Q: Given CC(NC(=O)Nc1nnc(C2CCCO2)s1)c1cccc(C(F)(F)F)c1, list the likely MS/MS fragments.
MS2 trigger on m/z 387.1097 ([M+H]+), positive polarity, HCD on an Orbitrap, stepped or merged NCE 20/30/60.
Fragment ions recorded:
71.0488/345
102.0116/199
112.0210/23
133.0443/27
152.0273/52
153.0505/26
154.0430/130
172.0538/1000
173.0571/39
198.0330/65
215.0598/179
387.1096/124
